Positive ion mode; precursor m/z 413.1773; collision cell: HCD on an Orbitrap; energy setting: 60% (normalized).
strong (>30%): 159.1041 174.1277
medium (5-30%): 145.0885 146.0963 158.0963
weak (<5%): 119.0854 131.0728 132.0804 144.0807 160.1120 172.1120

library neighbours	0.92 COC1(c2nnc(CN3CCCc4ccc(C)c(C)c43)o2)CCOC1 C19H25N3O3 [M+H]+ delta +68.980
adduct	[M]+
neutral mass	413.1773
candidate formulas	C22H27N3O3S (+1.3 ppm), C19H28FN3O4S (-1.5 ppm), C14H28F5N3O3S (+1.7 ppm), C21H29ClFNO4 (+2.3 ppm), C18H26F2N5O2P (-3.3 ppm); 59 CHNOPSFCl formulas within 5 ppm
formula	C22H27N3O3S
rdbe	11
smiles	c12cc(S(N)(=O)=O)ccc1N(C(=O)CN1CCCc3c(C)cc(C)cc31)C(C)C2
